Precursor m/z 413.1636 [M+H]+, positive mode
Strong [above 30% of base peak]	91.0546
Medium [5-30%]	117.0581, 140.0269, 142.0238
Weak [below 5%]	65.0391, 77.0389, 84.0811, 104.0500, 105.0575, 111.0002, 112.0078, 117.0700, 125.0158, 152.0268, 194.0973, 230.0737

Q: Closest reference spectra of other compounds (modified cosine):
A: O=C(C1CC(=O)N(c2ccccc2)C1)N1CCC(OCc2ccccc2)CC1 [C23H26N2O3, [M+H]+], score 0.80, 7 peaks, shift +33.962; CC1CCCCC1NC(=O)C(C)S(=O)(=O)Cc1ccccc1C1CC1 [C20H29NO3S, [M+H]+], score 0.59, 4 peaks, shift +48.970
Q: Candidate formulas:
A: C19H26FN2O5P (0.0 ppm), C23H25ClN2O3 (+2.3 ppm), C21H21F5N2O (-2.6 ppm); 160 CHNOPSFCl formulas within 10 ppm
Q: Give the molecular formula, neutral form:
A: C23H25ClN2O3
Q: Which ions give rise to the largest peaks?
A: 140.0269 C7H7ClN+; 117.0581 C8H7N+; 91.0546 C7H7+
Q: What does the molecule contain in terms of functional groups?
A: amide, lactam, benzene ring, piperidine, aryl chloride
Q: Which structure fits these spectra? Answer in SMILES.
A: O=C(C1CC(=O)N(c2cccc(Cl)c2)C1)N1CCC(OCc2ccccc2)CC1
Q: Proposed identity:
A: 4-[4-(benzyloxy)piperidine-1-carbonyl]-1-(3-chlorophenyl)pyrrolidin-2-one
Q: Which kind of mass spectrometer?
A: Bruker timsTOF Pro 2
Q: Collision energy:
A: 60 eV
Q: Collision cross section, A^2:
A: 194.9
